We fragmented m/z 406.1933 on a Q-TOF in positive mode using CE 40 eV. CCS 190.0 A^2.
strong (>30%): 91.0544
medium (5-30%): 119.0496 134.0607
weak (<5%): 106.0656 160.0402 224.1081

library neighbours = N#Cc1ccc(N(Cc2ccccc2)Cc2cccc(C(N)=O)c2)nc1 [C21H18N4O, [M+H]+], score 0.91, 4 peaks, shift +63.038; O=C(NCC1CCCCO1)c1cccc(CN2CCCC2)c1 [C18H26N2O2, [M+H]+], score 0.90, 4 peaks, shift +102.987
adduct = [M+H]+
formula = C24H24FN3O2
smiles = NC(=O)c1cccc(CN(Cc2ccccc2)C(=O)NCCc2ccc(F)cc2)c1
